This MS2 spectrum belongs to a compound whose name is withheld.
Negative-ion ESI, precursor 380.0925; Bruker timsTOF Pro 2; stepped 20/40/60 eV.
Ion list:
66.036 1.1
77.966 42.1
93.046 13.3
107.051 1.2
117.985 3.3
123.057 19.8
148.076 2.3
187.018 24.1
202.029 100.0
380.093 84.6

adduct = [M-H]-
formula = C16H19N3O6S
rdbe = 9
smiles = COc1cccc(C(CC(=O)O)NS(=O)(=O)c2cnn3c2OCCC3)c1
name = 3-(3-methoxyphenyl)-3-{5H,6H,7H-pyrazolo[3,2-b][1,3]oxazine-3-sulfonamido}propanoic acid
